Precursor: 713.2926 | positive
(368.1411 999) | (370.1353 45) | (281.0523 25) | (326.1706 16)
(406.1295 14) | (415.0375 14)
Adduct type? [2M+Na]+
Computed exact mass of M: 345.1511
Deduce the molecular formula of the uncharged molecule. C18H23N3O2S
MS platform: Bruker timsTOF Pro 2
Which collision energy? stepped 20/40/60 eV
Collision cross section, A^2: 251.5
